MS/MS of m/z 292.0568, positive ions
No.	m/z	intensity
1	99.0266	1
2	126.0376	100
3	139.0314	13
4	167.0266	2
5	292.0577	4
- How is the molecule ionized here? [M+H-H2O]+
- Possible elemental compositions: C7H18Cl2FN5OS (+2.5 ppm), C15H16ClNO2S (+3.4 ppm), C14H16NO3PS (+4.0 ppm), C13H9F6NO (+4.1 ppm), C7H12ClF4N5O2 (-4.8 ppm); 36 CHNOPSFCl formulas within 5 ppm
- Assigned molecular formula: C15H16ClNO2S
- Substructures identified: amide; alcohol; benzene ring; thiophene; aryl chloride
- Annotated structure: O=C(CCc1cccc(Cl)c1)NCC(O)c1cccs1
- Instrument: Orbitrap ID-X
- CE: NCE 20
